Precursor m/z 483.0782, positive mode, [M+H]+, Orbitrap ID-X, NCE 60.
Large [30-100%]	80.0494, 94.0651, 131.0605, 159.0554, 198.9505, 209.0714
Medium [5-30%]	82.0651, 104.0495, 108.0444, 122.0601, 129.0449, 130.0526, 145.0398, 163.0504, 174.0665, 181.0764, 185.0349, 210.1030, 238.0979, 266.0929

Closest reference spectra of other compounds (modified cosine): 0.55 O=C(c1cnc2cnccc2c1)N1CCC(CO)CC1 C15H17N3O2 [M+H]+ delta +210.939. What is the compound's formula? C21H19BrN6O3. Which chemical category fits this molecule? Carboxylic acids and derivatives / Amino acids, peptides, and analogues. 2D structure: NC(=O)c1nn(CC(=O)N2C(C(=O)Nc3cccc(Br)n3)CC3CC32)c2ccccc12. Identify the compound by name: Complement factor D-IN-1.
